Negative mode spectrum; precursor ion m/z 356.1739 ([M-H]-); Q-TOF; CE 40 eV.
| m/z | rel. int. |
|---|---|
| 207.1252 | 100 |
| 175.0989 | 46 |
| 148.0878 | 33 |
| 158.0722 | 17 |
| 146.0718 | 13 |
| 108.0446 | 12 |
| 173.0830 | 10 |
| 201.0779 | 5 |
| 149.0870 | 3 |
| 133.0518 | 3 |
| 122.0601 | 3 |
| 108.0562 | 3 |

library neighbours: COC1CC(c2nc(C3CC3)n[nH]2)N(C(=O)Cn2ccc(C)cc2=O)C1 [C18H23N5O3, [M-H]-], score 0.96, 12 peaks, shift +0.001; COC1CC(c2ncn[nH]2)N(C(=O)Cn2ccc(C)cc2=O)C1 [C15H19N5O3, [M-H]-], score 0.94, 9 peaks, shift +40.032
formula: C18H23N5O3
fragments: 207.1252 C10H15N4O-, 201.0779 C10H9N4O-, 175.0989 C9H11N4-, 173.0830 C9H9N4-, 158.0722 C9H8N3-, 148.0878 C8H10N3-, 146.0718 C8H8N3-, 108.0446 C6H6NO-
smiles: COC1CC(c2nc(C3CC3)n[nH]2)N(C(=O)Cn2cccc(C)c2=O)C1
